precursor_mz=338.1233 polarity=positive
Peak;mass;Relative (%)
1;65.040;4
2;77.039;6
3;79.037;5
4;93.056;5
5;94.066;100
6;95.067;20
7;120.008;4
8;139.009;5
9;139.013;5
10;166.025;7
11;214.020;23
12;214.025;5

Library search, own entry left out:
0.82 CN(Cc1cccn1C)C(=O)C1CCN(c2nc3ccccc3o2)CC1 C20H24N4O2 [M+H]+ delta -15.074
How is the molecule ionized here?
[M+H]+
Formulas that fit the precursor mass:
C12H15F4N5O2 (-0.5 ppm), C15H14F3N5O (+2.9 ppm), C11H19F4NO6 (+3.5 ppm), C10H23ClF2N3O3P (+7.9 ppm); 58 CHNOPSFCl formulas within 10 ppm
Q: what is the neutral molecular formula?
C15H14F3N5O
Peak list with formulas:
94.066 C6H8N+; 77.039 C6H5+
Elucidated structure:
CN(Cc1cccn1C)C(=O)c1cc2nccc(C(F)(F)F)n2n1
Instrument:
Bruker timsTOF Pro 2
Which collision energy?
60 eV
Collision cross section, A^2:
172.2
